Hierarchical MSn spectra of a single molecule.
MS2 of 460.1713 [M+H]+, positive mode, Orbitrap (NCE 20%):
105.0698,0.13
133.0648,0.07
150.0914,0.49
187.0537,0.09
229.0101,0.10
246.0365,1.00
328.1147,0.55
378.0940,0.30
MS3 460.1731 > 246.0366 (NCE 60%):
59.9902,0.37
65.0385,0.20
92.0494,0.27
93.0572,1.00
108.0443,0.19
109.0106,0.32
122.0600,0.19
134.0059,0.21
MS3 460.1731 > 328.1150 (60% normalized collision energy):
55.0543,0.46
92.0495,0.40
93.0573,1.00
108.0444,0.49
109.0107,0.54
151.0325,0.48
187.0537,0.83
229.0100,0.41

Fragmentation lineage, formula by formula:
C23H30N3O3S2+ -(C15H18O)-> C8H12N3O2S2+
C23H30N3O3S2+ -(C9H8O)-> C14H22N3O2S2+
formula	C23H29N3O3S2
smiles	S=C(NC(=O)CCc1ccccc1)Nc1ccc(S(=O)(=O)N(C)C2CCCCC2)cc1
